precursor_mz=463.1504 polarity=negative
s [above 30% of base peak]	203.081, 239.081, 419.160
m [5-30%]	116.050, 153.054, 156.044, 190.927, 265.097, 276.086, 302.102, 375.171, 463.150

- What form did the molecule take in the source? [M-H]-
- Enter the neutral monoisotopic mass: 464.1584
- Formula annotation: C25H24N2O7
- Calculate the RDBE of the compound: 15
- Can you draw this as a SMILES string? c1cccc2c(CC(NC(=O)Cc3c(C)c4c(OC)cc(OC)cc4oc3=O)C(=O)O)c[nH]c12
- Name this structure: EiM07-20344
- Instrument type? Orbitrap ID-X
- Collision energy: 20% (normalized)
